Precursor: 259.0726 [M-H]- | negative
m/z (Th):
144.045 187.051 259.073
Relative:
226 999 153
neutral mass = 260.0797
candidate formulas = C13H12N2O4 (+0.7 ppm), C9H19F2O2PS (-4.9 ppm), C6H17FN4O2S2 (+8.4 ppm); 27 CHNOPSFCl formulas within 10 ppm
formula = C13H12N2O4
smiles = O=C(O)CCNC(=O)c1cc2ccccc2c(=O)[nH]1
instrument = Bruker timsTOF Pro 2
collision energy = 20 eV
ccs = 160.5
